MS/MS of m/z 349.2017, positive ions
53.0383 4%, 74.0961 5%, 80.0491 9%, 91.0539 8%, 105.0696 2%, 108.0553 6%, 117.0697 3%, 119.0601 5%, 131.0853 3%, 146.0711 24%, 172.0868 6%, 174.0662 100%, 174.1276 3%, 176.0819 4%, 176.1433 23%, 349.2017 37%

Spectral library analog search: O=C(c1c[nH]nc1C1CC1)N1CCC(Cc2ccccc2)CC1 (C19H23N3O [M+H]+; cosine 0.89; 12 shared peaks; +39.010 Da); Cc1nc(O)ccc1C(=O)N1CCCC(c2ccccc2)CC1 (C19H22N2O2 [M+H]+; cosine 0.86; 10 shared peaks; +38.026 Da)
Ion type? [M+H]+
Formula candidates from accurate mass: C13H25F5N4O (-1.2 ppm), C21H24N4O (-1.7 ppm), C18H30F2O2S (+2.8 ppm), C15H29ClN4O3 (+4.6 ppm); 16 CHNOPSFCl formulas within 5 ppm
Which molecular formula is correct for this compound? C21H24N4O
Main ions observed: 176.1433 C12H18N+, 174.0662 C9H8N3O+, 146.0711 C8H8N3+
Name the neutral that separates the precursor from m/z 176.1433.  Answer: C9H7N3O
What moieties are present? amide; benzene ring; pyrazole; pyrimidine
Structure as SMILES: N1(C(=O)c2c(C)nc3ccnn3c2C)CCCC(c2ccccc2)CC1
MS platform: Orbitrap ID-X
CE: stepped or merged NCE 20/30/45/60
